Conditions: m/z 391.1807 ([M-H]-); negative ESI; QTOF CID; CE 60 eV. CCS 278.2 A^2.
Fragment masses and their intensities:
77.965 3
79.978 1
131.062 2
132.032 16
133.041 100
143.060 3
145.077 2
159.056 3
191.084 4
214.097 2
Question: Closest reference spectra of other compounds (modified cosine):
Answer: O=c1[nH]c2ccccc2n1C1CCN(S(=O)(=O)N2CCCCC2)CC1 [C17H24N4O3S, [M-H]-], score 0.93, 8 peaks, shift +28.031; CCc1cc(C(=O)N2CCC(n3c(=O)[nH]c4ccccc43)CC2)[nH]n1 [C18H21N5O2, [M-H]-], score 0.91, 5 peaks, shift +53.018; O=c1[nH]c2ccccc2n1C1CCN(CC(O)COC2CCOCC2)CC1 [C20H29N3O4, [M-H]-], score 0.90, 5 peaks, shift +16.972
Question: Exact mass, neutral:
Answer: 392.1882
Question: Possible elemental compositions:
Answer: C19H28N4O3S (-0.6 ppm), C10H27F2N8O4P (+4.8 ppm), C17H33ClF3O2P (+5.3 ppm), C15H30ClN6O2P (+6.0 ppm), C12H22F2N10O3 (+9.0 ppm); 88 CHNOPSFCl formulas within 10 ppm
Question: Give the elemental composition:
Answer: C19H28N4O3S
Question: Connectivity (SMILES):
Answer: C1(C)CC(C)CN(S(=O)(=O)N2CCC(n3c(=O)[nH]c4ccccc43)CC2)C1
